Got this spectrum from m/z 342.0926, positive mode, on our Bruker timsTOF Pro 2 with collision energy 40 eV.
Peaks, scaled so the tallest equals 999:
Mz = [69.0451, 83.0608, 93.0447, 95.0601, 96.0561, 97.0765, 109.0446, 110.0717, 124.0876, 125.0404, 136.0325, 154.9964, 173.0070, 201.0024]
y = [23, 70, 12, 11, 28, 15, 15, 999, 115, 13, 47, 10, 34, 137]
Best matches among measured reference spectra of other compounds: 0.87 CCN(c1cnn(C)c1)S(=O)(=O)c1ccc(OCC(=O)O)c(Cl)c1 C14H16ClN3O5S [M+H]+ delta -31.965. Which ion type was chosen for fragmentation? [M+H]+. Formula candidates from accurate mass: C14H14ClF2N5O (-0.5 ppm), C14H16FN3O4S (+2.3 ppm), C11H15ClF3N5O2 (-3.9 ppm), C12H18F2NO6P (+3.9 ppm); 86 CHNOPSFCl formulas within 10 ppm. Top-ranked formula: C14H16FN3O4S. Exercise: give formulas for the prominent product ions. 201.0024 C8H6FO3S+, 173.0070 C7H6FO2S+, 110.0717 C5H8N3+, 83.0608 C4H7N2+. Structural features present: carboxylic acid; sulfonamide; benzene ring; pyrazole; aryl fluoride. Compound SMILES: CCN(c1cnn(C)c1)S(=O)(=O)c1cc(F)c(C)c(C(=O)O)c1. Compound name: 5-[ethyl(1-methyl-1H-pyrazol-4-yl)sulfamoyl]-3-fluoro-2-methylbenzoic acid.
